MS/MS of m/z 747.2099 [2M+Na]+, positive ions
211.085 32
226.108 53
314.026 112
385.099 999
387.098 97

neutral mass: 362.1100
formula: C18H19FN2O3S
precursor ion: C36H38F2N4NaO6S2+
fragments: 385.099 C18H19FN2NaO3S+, 314.026 C14H10FNNaO3S+, 211.085 C11H12N2NaO+
smiles: O=S(=O)(Nc1cccc(C)c1C(=O)N1CCCC1)c1ccccc1F
instrument: Bruker timsTOF Pro 2
collision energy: 20/40/60 eV combined
ccs: 259.7
